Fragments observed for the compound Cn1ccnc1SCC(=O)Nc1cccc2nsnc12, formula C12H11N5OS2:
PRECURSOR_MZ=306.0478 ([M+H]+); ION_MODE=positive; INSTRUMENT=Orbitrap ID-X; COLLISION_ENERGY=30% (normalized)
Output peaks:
major (>30%): 155.0269
moderate (5-30%): 127.0320	192.0223	306.0479
minor (<5%): 113.0164	288.0374
